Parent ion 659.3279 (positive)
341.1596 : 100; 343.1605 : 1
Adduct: [2M+Na]+
Exact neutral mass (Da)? 318.1692
Empirical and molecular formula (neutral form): C16H22N4O3
Formula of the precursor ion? C32H44N8NaO6+
MS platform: Bruker timsTOF Pro 2
Energy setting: stepped 20/40/60 eV
CCS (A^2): 248.7
